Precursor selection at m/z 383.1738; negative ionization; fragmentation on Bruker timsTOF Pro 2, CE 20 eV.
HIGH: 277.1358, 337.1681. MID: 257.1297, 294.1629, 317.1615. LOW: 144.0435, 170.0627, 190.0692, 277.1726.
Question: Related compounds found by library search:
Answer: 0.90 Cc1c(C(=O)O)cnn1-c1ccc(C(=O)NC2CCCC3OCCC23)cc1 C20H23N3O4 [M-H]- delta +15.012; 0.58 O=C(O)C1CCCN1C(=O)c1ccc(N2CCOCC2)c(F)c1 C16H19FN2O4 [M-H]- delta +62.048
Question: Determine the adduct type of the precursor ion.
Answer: [M+HCOO]-
Question: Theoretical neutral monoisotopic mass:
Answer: 338.1754
Question: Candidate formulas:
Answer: C16H23FN4O3 (+0.5 ppm), C19H22N4O2 (+3.9 ppm), C16H32ClO3P (-6.4 ppm), C14H23ClN8 (+6.4 ppm); 36 CHNOPSFCl formulas within 10 ppm
Question: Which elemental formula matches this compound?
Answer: C16H23FN4O3
Question: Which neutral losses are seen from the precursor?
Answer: CH2O2 (formic acid from the adduct) to 337.1681
Question: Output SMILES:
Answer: O=C(N)NC(CC(=O)NCCN1CCOCC1)c1ccccc1F
